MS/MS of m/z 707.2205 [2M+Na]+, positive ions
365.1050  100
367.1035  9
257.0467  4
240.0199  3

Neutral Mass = 342.1150
Formula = C17H18N4O2S
Fragments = 257.0467 C10H10N4NaOS+
Groups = urea, benzene ring, furan
Smiles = Cc1ccc(C(C)NC(=O)NCc2nnc(-c3ccccc3)s2)o1
Name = 1-[1-(5-methylfuran-2-yl)ethyl]-3-[(5-phenyl-1,3,4-thiadiazol-2-yl)methyl]urea
Instrument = Bruker timsTOF Pro 2
Collision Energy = stepped 20/40/60 eV
Ccs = 257.8
